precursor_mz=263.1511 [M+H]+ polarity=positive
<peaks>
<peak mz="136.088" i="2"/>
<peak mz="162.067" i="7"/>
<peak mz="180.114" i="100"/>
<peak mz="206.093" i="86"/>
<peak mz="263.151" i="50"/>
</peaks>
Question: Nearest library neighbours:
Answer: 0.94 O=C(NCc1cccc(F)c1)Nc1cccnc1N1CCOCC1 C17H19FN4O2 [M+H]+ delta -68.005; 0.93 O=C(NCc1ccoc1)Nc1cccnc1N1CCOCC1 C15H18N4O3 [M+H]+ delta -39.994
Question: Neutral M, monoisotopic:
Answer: 262.1430
Question: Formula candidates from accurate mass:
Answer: C13H18N4O2 (+3.2 ppm), C12H23ClN2O2 (-3.7 ppm), C10H22N4O2S (-9.6 ppm); 9 CHNOPSFCl formulas within 10 ppm
Question: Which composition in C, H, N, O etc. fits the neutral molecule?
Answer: C13H18N4O2
Question: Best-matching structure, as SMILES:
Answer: O=C(Nc1cccnc1N1CCOCC1)NC1CC1
Question: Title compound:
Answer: 3-cyclopropyl-1-[2-(morpholin-4-yl)pyridin-3-yl]urea
Question: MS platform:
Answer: Bruker timsTOF Pro 2
Question: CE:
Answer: 20 eV
Question: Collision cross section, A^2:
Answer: 156.6
